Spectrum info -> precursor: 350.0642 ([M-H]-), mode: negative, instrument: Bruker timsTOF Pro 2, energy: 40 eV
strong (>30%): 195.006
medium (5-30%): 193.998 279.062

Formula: C15H17N3O3S2
Fragments: 195.006 C8H7N2S2-; 193.998 C8H6N2S2-
Smiles: Cc1ccc(-c2csc(NC(=O)C(=O)NCC3CCCO3)n2)s1
